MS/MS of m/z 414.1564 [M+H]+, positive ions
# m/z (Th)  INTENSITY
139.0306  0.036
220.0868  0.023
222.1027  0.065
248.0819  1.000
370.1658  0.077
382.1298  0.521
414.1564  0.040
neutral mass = 413.1488
formula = C23H19N5O3
fragments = 382.1298 C22H16N5O2+; 370.1658 C22H20N5O+; 248.0819 C15H10N3O+
groups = amide, methoxy, carbamate, benzene ring, pyridine, pyrazole
smiles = COC(=O)Nc1ccc(NC(=O)c2cn(-c3ccccc3)nc2-c2cccnc2)cc1
instrument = Orbitrap ID-X
collision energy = NCE 45%
